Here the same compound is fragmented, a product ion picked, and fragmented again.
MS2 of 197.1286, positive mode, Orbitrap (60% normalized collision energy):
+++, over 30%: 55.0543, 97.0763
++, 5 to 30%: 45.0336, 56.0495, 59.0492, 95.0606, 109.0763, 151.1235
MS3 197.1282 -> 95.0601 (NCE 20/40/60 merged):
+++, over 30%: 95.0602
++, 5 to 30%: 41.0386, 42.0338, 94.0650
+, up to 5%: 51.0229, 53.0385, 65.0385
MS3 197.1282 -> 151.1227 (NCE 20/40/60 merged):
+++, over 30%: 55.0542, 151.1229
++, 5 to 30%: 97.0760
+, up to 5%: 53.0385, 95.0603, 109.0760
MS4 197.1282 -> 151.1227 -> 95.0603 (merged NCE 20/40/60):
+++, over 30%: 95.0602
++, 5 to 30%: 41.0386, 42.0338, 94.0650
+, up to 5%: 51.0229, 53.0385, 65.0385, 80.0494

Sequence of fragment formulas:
C10H17N2O2+ -(C5H10O2)-> C5H7N2+
C10H17N2O2+ -(CH2O2)-> C9H15N2+ -(C4H8)-> C5H7N2+
{"adduct": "[M+H]+", "formula": "C10H16N2O2", "smiles": "Cc1cc(C)n(C(C(=O)O)C(C)C)n1"}
